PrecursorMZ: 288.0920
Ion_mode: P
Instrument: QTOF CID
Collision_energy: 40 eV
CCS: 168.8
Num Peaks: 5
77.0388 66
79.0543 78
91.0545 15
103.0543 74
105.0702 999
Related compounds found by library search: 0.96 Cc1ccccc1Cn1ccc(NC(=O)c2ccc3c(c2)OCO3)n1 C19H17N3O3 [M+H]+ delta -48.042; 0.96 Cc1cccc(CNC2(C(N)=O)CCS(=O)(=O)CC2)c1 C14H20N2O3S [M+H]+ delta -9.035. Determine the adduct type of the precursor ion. [M+H]+. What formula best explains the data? C13H13N5OS. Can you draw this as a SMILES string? c1ccc(CCSc2nnc(Cn3cncn3)o2)cc1.
